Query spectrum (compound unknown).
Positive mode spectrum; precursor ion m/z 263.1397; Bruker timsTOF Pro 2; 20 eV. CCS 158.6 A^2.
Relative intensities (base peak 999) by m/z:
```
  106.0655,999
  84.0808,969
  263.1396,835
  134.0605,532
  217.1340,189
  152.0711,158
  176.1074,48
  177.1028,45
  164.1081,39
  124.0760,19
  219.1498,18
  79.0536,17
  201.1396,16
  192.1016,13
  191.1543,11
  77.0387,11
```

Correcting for [M+H]+, the parent compound comes out at 263.1397 - 1.0073 = 262.1324 Da.
Candidates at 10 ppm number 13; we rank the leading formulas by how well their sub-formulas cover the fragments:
C14H18N2O3 +2.6 ppm, 98%
C7H15FN8O2 +8.5 ppm, 90%
C8H19N6O2P +6.5 ppm, 75%
C7H18N8OS 0.0 ppm, 65%
C12H15FN6 -6.9 ppm, 65%
Only C14H18N2O3 explains m/z 201.1396, assigning it to C13H17N2+; C7H15FN8O2 does not.
Result: C14H18N2O3 explains the most MS/MS signal at +2.6 ppm, RDBE 7.
Formulas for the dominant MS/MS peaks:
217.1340 C13H17N2O+, loss of formic acid (or H2O + CO) (CH2O2)
177.1028 C10H13N2O+, loss of C4H6O2
134.0605 C8H8NO+, loss of C6H11NO2
106.0655 C7H8N+, loss of C7H11NO3
84.0808 C5H10N+, loss of C9H9NO3
Cleaved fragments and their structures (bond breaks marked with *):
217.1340 *C(C)N(C(=O)c1cc(CC)ccn1)C1CC1
177.1028 *C(C)N(*)C(=O)c1cc(CC)ccn1
134.0605 *C(=O)c1cc(CC)ccn1
106.0655 *c1cc(CC)ccn1
Note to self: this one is CCc1ccnc(C(=O)N(C2CC2)C(C)C(=O)O)c1, C14H18N2O3.
